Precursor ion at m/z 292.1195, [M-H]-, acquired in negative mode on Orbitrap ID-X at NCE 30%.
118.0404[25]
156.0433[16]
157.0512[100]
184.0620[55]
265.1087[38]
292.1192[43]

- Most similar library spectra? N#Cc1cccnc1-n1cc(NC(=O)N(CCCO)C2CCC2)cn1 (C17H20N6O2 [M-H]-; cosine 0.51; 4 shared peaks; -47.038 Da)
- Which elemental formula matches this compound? C16H15N5O
- Which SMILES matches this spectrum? CC1=C(C(=O)Nc2cnn(-c3ncccc3C#N)c2)CCC1
